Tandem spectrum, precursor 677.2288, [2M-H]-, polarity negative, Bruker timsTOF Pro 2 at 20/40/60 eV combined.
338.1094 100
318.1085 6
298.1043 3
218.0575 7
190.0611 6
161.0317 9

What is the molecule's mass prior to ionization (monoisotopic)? 339.1195. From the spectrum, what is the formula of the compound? C16H16F3N3O2.
